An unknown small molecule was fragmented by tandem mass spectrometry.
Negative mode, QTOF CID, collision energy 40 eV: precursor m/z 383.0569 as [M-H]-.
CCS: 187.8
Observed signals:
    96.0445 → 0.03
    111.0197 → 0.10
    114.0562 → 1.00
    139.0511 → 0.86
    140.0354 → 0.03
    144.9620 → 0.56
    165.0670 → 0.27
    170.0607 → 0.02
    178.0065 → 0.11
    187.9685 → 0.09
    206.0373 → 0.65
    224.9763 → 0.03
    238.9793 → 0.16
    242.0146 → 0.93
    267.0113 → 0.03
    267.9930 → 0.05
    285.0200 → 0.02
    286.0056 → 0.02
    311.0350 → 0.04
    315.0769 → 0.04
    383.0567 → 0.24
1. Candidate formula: C17H18Cl2N2O4
2. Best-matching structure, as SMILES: O=C(O)C1(CNC(=O)C2CCCN2C(=O)c2cc(Cl)cc(Cl)c2)CC1
